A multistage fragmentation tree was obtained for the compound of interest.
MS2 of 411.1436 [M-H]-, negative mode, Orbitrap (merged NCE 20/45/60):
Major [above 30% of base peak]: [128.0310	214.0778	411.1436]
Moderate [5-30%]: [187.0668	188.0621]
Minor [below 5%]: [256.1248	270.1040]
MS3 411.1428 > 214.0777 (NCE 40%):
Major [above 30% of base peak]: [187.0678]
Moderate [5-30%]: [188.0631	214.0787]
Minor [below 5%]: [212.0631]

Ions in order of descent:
C22H18F3N4O- -(C10H9F2NO)-> C12H9FN3-
Formula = C22H19F3N4O
Smiles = O=C(Nc1cc(F)cc(F)c1)C1CCCN(c2ccnc(-c3ccc(F)cc3)n2)C1
